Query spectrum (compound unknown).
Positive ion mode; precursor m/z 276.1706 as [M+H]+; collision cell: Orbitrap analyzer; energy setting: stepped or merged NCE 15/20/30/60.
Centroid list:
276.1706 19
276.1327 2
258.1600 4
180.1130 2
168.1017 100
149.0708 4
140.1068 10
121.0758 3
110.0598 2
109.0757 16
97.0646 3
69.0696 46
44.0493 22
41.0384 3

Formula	C15H21N3O2
Smiles	Cc1ccnc(NC(=O)CN(C)C(=O)C2CCCC2)c1
